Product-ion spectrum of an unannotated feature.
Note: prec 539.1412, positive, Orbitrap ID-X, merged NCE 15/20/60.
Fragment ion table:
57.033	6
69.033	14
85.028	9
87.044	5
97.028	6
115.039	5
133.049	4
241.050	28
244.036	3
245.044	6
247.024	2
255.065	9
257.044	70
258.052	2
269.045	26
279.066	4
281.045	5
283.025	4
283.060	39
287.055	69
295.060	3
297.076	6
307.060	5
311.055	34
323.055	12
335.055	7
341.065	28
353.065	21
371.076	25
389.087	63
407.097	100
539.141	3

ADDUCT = [M+H]+
FORMULA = C24H26O14
NAME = Sibiricaxanthone B
SMILES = O=c1c2cc(O)ccc2oc2cc(O)c(C3OC(CO)C(O)C(O)C3OC3OCC(O)(CO)C3O)c(O)c12
